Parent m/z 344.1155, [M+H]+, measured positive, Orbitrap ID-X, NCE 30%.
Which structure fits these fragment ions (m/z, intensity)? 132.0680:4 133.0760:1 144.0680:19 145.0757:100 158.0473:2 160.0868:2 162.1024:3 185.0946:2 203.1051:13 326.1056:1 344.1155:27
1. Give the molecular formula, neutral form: C18H18ClN3O2
2. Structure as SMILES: Cc1cc(Cl)ccc1OCC(=O)NCCc1nc2ccccc2[nH]1
